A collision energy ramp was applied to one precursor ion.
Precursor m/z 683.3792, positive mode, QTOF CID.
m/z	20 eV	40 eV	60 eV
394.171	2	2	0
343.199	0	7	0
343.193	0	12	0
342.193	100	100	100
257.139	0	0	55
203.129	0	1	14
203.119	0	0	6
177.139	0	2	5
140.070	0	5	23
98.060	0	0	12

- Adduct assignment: [2M+H]+
- Main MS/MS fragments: 342.193 C18H24N5O2+, 257.139 C14H17N4O+, 203.129 C11H15N4+, 98.060 C5H8NO+
- Formula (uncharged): C18H23N5O2
- Tentative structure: O=C1CCCN1CCc1nc(-c2ccc(N3CCCCC3)nc2)no1
